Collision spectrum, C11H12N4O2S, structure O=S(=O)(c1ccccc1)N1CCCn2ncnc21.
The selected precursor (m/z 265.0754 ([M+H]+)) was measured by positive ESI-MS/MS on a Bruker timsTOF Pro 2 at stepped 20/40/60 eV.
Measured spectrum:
265.0759; 1000 [C11H13N4O2S+] | 123.0673; 691 [C5H7N4+] | 124.0750; 417 | 96.0566; 61 [C4H6N3+] | 109.0518; 60 [C4H5N4+] | 97.0644; 50 | 82.0421; 33 | 84.0566; 22 [C3H6N3+]
CCS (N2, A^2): 151.4
